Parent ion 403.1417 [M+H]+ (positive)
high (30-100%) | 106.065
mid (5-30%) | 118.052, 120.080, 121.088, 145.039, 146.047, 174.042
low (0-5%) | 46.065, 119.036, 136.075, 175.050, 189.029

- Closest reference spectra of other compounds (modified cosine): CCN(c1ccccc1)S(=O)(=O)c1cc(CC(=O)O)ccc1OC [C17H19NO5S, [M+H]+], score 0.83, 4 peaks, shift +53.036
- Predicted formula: C19H22N4O4S
- Composition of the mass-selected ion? C19H23N4O4S+
- What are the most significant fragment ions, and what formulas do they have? 174.042 C9H6N2O2+, 146.047 C8H6N2O+, 121.088 C8H11N+, 120.080 C8H10N+, 118.052 C7H6N2+, 106.065 C7H8N+, 46.065 C2H8N+
- Give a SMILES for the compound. CCN(c1ccccc1)S(=O)(=O)c1cc(-c2[nH]ncc2C(=O)N(C)C)oc1C
- Proposed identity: 5-{4-[ETHYL(PHENYL)SULFAMOYL]-5-METHYLFURAN-2-YL}-N,N-DIMETHYL-1H-PYRAZOLE-4-CARBOXAMIDE
- Which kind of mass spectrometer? Orbitrap ID-X
- CE: 60% (normalized)
